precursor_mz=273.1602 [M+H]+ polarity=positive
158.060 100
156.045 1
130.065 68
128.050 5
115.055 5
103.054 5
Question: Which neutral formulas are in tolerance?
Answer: C16H20N2O2 (+1.6 ppm), C15H25ClO2 (-5.1 ppm), C11H20F4N2O (+6.4 ppm); 13 CHNOPSFCl formulas within 10 ppm
Question: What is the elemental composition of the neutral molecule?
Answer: C16H20N2O2
Question: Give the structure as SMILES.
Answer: CC(NCc1cc2ccccc2nc1O)C1CCCO1
Question: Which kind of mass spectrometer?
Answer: Bruker timsTOF Pro 2
Question: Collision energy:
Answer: 40 eV
Question: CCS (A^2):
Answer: 164.9
